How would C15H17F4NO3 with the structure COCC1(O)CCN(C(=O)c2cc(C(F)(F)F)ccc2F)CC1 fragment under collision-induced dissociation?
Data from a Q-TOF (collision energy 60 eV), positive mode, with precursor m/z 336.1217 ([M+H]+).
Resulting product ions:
113.0203 : 3
143.0108 : 4 C7H2F3+
163.0171 : 100 C7H3F4+
191.0119 : 63 C8H3F4O+
